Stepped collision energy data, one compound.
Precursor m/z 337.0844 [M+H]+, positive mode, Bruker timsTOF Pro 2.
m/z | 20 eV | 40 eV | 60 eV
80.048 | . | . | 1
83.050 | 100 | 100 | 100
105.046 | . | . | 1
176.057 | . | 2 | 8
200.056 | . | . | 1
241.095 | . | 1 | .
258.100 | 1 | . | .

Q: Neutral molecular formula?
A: C13H15F3N2O3S
Q: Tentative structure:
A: CC1CC1C(=O)Nc1cc(C(F)(F)F)ccc1NS(C)(=O)=O
